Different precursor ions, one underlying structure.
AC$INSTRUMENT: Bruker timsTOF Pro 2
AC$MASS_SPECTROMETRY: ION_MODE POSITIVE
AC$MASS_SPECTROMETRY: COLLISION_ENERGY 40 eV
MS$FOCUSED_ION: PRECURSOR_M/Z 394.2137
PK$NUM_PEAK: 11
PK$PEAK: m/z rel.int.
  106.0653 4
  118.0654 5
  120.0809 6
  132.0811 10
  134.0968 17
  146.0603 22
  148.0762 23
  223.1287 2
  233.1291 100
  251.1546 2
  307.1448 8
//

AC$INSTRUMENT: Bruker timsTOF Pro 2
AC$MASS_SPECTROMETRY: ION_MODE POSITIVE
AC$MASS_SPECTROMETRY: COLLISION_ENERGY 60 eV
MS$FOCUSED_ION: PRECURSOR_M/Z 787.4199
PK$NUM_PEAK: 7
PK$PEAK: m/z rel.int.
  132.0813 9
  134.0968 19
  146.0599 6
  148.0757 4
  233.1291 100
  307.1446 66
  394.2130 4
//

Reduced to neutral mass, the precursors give 393.2064 from 394.2137 as [M+H]+, 393.2063 from 787.4199 as [2M+H]+.
formula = C23H27N3O3
fragments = from the [M+H]+ precursor, 233.1291 C13H17N2O2+, 148.0762 C9H10NO+, 146.0603 C9H8NO+, 134.0968 C9H12N+, 132.0811 C9H10N+
smiles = Cc1ccc(C(=O)N2CCOCC2)cc1NCC(=O)N1CCCc2ccccc21
